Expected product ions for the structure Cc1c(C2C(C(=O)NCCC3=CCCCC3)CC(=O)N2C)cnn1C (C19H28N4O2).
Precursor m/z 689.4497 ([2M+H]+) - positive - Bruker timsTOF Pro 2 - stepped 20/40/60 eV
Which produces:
strong (>30%): 345.229 [C19H29N4O2+]
medium (5-30%): 98.059 [C5H8NO+] 192.114 [C10H14N3O+] 194.128 [C10H16N3O+] 220.108 [C11H14N3O2+] 249.164 314.188 [C18H24N3O2+]
weak (<5%): 97.075 [C5H9N2+] 109.100 [C8H13+] 135.092 [C8H11N2+] 152.110
Collision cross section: 267.4
